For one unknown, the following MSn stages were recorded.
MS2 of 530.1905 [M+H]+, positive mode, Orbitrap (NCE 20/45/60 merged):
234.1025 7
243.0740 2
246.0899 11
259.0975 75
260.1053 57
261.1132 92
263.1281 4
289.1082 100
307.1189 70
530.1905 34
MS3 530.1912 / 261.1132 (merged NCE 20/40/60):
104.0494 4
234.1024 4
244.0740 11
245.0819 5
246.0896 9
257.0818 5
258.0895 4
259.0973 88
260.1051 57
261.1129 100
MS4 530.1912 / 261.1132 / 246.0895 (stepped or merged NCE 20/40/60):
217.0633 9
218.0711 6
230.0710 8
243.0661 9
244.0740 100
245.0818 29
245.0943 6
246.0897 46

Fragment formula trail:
C28H23F3N7O+, minus C12H10F3N3O gives C16H13N4+, minus CH3 gives C15H10N4+
Empirical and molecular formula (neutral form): C28H22F3N7O
SMILES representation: Cc1cn(-c2cc(NC(=O)c3ccc(C)c(Nc4nccc(-c5cccnc5)n4)c3)cc(C(F)(F)F)c2)cn1
Title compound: Nilotinib
